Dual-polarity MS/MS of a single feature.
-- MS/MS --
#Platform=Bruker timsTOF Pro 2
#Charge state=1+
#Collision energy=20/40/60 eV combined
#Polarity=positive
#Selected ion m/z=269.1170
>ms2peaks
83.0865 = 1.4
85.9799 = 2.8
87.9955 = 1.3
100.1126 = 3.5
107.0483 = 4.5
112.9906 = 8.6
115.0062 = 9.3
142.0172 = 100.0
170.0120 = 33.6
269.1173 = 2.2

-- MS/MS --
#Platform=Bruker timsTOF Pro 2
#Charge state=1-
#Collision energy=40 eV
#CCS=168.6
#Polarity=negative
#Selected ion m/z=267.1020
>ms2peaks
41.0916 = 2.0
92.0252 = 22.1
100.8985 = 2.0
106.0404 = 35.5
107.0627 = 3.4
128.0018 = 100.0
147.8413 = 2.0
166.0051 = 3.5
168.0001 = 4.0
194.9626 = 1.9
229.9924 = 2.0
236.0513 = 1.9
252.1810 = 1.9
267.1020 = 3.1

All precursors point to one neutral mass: 268.1097 from 269.1170 as [M+H]+, 268.1093 from 267.1020 as [M-H]-.
Formula	C12H17ClN4O
Fragments	from the [M+H]+ precursor, 170.0120 C6H5ClN3O+; 142.0172 C5H5ClN3+; 115.0062 C4H4ClN2+; 112.9906 C4H2ClN2+; 107.0483 C7H7O+
Smiles	O=C(CNc1ncc(Cl)cn1)NC1CCCCC1
